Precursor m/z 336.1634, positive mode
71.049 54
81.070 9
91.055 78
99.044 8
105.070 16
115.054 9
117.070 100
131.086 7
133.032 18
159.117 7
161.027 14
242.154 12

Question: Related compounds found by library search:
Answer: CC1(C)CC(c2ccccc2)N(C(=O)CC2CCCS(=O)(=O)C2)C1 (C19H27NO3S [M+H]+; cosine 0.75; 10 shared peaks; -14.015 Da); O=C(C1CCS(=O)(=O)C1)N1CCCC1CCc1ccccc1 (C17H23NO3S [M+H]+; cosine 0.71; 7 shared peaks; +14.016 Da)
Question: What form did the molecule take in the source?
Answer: [M+H]+
Question: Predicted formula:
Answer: C18H25NO3S
Question: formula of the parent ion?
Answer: C18H26NO3S+
Question: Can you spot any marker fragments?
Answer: 91.055 = benzyl/tropylium
Question: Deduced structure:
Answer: CC1C(Cc2ccccc2)CCN1C(=O)C1(S(C)(=O)=O)CCC1
Question: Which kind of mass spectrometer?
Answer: Bruker timsTOF Pro 2
Question: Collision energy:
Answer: 40 eV
Question: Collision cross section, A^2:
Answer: 171.7
